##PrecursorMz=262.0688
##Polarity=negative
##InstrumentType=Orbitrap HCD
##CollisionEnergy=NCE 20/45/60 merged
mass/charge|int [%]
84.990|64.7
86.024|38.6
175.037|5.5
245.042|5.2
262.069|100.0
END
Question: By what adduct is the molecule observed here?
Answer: [M-H]-
Question: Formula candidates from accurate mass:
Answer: C6H13ClF3N5O (0.0 ppm), C9H17N3O2S2 (-0.5 ppm), C5H13F3N5O2P (+0.7 ppm), C9H9N7O3 (-2.3 ppm), C11H12F3NO3 (-3.2 ppm); 13 CHNOPSFCl formulas within 5 ppm
Question: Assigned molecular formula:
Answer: C11H12F3NO3
Question: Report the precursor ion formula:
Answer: C11H11F3NO3-
Question: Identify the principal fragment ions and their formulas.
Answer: 245.042 C11H8F3O3-, 86.024 C3H4NO2-, 84.990 CF3O-
Question: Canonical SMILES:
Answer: CC(N)(Cc1ccc(OC(F)(F)F)cc1)C(=O)O
